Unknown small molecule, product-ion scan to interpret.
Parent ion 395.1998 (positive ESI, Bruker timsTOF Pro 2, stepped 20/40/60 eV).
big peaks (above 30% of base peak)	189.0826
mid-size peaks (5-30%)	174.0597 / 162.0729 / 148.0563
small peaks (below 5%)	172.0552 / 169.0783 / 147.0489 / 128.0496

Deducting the [M+H]+ adduct from the precursor gives 395.1998 - 1.0073 = 394.1925 Da.
Accurate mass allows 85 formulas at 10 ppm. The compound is C21H23FN6O (+2.0 ppm, 13 rings plus double bonds).
Fragment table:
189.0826 C11H10FN2+, loss of C10H14N4O
174.0597 C10H7FN2+, loss of C11H17N4O
172.0552 C11H7FN+, loss of C10H17N5O
Candidate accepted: Fc1ccc(C(NC(=O)N2CCC(c3ccncn3)CC2)c2ccn(C)n2)cc1, C21H23FN6O.
